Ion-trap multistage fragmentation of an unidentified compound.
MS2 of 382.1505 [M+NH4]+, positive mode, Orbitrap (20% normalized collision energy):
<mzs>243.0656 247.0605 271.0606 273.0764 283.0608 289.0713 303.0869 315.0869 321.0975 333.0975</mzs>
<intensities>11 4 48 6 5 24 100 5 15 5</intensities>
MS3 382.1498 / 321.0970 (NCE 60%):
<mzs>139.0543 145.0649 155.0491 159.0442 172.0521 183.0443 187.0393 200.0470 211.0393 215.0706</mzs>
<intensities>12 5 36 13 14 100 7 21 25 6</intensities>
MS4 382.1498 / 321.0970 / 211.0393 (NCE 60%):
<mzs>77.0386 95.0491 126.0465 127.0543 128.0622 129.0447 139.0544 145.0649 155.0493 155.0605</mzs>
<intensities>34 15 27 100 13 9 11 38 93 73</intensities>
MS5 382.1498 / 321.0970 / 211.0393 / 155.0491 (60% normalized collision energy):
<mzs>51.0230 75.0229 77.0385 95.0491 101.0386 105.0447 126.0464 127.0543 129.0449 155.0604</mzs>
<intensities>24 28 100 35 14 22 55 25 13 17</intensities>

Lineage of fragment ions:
C18H24NO8+, minus C2H7NO gives C16H17O7+, minus C3H10O4 gives C13H7O3+, minus C2O2 gives C11H7O+
Q: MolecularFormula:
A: C18H20O8
Q: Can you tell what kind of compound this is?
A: Benzenoids > Indanes > Indanones
Q: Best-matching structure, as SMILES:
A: COC(=O)CC1CC2(C(=O)c3c(O)cccc3C2(O)C(=O)OC)C(C)O1
